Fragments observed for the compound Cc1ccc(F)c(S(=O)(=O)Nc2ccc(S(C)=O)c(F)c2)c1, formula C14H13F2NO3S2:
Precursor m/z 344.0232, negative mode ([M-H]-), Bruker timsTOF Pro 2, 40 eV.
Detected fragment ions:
mz,intensity
109.0466,100
173.0080,100
329.0013,98
89.0410,9
